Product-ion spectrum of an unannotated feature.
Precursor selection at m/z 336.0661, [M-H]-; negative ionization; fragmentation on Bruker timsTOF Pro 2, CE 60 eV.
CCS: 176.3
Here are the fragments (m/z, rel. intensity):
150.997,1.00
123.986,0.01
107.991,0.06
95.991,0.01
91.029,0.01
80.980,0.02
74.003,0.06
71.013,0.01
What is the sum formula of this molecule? C14H15N3O5S
Translate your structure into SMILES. O=C(O)C1COCCN1C(=O)CCn1cnc2sccc2c1=O
